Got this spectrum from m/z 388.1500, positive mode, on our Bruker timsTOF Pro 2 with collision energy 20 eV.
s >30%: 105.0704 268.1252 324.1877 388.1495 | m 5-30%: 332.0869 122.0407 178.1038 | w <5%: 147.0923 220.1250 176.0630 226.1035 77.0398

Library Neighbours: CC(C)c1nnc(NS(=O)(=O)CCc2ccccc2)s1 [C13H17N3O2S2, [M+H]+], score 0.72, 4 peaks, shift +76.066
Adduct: [M+H]+
Formula: C20H22FN3O2S
Neutral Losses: C4H8 (butene) to 332.0869
Smiles: Cc1ccccc1CS(=O)(=O)c1nnc(-c2ccccc2F)n1CC(C)C
